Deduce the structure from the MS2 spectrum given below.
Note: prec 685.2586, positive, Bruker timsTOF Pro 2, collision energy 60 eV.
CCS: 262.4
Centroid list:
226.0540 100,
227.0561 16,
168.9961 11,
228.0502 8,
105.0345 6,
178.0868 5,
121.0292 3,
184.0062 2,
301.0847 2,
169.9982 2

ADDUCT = [2M+H]+
NEUTRAL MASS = 342.1249
DIAGNOSTIC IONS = 105.0345 = benzoyl
FORMULA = C15H22N2O5S
RDBE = 6
SMILES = CC(C)NS(=O)(=O)c1cccc(C(=O)NCC(=O)OC(C)C)c1
